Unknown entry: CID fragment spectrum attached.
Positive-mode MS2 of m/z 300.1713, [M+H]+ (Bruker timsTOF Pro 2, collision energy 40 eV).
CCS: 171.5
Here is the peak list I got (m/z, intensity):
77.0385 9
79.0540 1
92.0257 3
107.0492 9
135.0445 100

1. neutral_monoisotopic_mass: 299.1634
2. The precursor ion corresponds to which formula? C17H22N3O2+
3. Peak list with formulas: 135.0445 C8H7O2+; 107.0492 C7H7O+; 77.0385 C6H5+
4. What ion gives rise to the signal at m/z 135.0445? C8H7O2+
5. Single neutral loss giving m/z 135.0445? C9H15N3
6. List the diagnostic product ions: 135.0445 = methylenedioxybenzyl or methoxybenzoyl, 77.0385 = phenyl
7. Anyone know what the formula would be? C17H21N3O2
8. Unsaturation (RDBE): 9
9. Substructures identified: amide; methoxy; benzene ring; piperidine; pyrazole
10. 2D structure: COc1ccc(C(=O)N2CCCC(c3cc(C)[nH]n3)C2)cc1
11. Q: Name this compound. 1-(4-methoxybenzoyl)-3-(5-methyl-1H-pyrazol-3-yl)piperidine
